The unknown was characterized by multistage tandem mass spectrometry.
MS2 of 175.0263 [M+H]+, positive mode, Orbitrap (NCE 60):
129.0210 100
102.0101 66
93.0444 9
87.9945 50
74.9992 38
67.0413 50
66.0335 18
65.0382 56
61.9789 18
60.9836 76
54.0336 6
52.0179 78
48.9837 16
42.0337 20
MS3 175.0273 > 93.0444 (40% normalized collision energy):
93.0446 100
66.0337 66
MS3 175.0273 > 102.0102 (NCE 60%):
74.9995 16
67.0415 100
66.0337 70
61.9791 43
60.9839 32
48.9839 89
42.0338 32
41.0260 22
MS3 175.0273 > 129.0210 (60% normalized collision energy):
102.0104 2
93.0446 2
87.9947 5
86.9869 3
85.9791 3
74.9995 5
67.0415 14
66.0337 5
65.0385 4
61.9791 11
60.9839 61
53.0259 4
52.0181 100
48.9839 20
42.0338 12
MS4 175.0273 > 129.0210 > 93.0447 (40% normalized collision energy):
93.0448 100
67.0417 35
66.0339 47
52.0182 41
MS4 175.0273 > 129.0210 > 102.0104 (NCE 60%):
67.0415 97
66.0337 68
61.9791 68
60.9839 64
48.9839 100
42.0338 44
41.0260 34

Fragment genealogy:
C6H8ClN2O2+ -(CH3ClO2)-> C5H5N2+
C6H8ClN2O2+ -(CH2O2)-> C5H6ClN2+ -(ClH)-> C5H5N2+
C6H8ClN2O2+ -(CH2O2)-> C5H6ClN2+ -(CHN)-> C4H5ClN+
What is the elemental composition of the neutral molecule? C6H7ClN2O2
Structure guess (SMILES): Cc1nn(CC(=O)O)cc1Cl
